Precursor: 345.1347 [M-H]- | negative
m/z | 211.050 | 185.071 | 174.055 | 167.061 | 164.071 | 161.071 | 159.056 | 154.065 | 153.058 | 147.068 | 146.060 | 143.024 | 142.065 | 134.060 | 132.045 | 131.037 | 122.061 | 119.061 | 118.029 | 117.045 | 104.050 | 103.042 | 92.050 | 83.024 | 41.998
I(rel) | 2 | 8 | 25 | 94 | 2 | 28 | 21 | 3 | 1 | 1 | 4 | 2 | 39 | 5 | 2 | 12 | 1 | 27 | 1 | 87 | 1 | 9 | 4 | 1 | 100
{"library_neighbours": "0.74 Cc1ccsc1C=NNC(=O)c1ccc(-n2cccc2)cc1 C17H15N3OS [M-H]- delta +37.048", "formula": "C20H18N4O2", "precursor_ion": "C20H17N4O2-", "smiles": "CC(=O)Nc1ccc(C=NNC(=O)c2cc3ccccc3nc2C)cc1", "instrument": "Orbitrap ID-X", "collision_energy": "NCE 60%"}
